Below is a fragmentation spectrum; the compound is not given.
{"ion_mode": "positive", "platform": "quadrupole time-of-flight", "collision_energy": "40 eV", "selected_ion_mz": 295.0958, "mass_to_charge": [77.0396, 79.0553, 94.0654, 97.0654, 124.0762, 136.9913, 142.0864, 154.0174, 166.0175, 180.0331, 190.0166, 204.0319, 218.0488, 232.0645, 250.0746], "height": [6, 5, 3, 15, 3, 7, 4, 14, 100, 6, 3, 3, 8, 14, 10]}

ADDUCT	[M+H]+
NEUTRAL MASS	294.0884
PRECURSOR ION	C13H16ClN4O2+
FRAGMENTS	232.0645 C12H11ClN3+; 166.0175 C7H5ClN3+; 97.0654 C6H9O+
FORMULA	C13H15ClN4O2
RDBE	8
GROUPS	amide; alcohol; aniline nitrogen; nitrile; pyridine; piperidine; aryl chloride
SMILES	N#Cc1cnc(N2CCC(C(O)C(N)=O)CC2)c(Cl)c1
